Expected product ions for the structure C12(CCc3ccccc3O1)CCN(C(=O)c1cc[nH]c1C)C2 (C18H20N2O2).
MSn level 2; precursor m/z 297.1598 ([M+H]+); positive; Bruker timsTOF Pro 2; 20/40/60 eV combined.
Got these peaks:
(108.045,100) (C6H6NO+) / (297.160,31) (C18H21N2O2+) / (190.123,16) (C12H16NO+) / (145.065,10) (C10H9O+) / (188.071,5) (C11H10NO2+) / (117.070,5) (C9H9+)
Collision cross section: 171.5
